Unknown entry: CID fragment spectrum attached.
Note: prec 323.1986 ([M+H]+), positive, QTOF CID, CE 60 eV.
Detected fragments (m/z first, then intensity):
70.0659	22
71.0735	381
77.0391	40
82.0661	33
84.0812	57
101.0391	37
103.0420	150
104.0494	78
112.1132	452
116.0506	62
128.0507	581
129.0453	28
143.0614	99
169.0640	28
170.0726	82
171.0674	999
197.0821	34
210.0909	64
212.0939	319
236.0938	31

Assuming [M+H]+, what neutral mass results? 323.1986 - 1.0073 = 322.1913 Da.
Candidates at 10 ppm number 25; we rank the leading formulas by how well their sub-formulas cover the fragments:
C18H22N6 +2.3 ppm, 100%
C15H31FN2S2 +0.2 ppm, 66%
C14H27FN2O5 +2.9 ppm, 66%
Most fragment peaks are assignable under C18H22N6, so it is kept (+2.3 ppm, RDBE 11).
Fragment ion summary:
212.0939 C11H10N5+, loss of C7H13N
197.0821 C11H9N4+, loss of C7H14N2
171.0674 C9H7N4+, loss of C9H16N2
112.1132 C7H14N+, loss of C11H9N5
84.0812 C5H10N+, loss of C13H13N5
77.0391 C6H5+, loss of C12H18N6; phenyl
71.0735 C4H9N+, loss of C14H14N5
Assigned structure CN(C)C1CCC(Nc2cc(-c3ccccc3)nc3ncnn23)C1; molecular formula C18H22N6.
